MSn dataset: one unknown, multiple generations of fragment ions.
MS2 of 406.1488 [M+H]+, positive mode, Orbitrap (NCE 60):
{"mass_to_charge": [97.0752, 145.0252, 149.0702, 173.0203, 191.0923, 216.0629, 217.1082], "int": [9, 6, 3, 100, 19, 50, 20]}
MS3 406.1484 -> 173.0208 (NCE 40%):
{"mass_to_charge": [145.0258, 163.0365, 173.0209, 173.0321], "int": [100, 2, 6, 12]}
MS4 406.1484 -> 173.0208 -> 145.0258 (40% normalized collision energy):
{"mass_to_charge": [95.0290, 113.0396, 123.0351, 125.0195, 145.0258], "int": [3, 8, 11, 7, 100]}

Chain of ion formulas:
C19H19F3N5O2+ -(C11H15N5O)-> C8H4F3O+ -(CO)-> C7H4F3+
What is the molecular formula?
C19H18F3N5O2
Output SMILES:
Cc1cc(C)n(-c2ccc(=O)n(CCNC(=O)c3cccc(C(F)(F)F)c3)n2)n1
